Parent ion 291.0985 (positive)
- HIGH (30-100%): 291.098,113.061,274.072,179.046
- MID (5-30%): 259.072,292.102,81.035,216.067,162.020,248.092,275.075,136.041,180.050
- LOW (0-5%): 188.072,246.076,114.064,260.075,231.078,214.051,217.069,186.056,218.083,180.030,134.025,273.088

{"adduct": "[M+H]+", "formula": "C14H14N2O5", "groups": "ester, amide, methoxy, benzene ring", "smiles": "COC(=O)C1(COc2ccc3oc(C(N)=O)nc3c2)CC1", "name": "methyl 1-{[(2-carbamoyl-1,3-benzoxazol-5-yl)oxy]methyl}cyclopropane-1-carboxylate", "instrument": "Bruker timsTOF Pro 2", "collision_energy": "20 eV", "ccs": "238.2"}
